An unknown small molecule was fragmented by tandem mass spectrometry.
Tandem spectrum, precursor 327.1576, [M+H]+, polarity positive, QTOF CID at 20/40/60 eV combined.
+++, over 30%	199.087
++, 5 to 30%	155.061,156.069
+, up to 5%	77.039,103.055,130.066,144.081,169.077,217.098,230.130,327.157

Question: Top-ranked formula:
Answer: C16H18N6O2
Question: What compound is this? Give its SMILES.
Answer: Cc1ccc(-n2nc(C(=O)N(C)Cc3n[nH]c(=O)[nH]3)cc2C)cc1
